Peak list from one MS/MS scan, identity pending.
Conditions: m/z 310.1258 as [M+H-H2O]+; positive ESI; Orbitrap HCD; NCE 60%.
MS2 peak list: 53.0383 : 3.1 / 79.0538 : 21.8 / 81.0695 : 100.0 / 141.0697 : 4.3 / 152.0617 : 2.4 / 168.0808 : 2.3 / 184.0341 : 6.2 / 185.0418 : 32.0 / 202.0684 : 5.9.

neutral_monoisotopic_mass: 327.1293. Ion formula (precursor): C19H20NOS+. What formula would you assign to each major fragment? 202.0684 C12H12NS+, 185.0418 C12H9S+, 184.0341 C12H8S+, 81.0695 C6H9+, 79.0538 C6H7+. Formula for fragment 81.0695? C6H9+. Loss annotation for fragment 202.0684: C7H8O. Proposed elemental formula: C19H21NO2S. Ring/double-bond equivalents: 10. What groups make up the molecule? amide, alcohol, benzene ring, thiophene. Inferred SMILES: O=C(NCC(O)c1ccc(-c2cccs2)cc1)C1CC=CCC1.
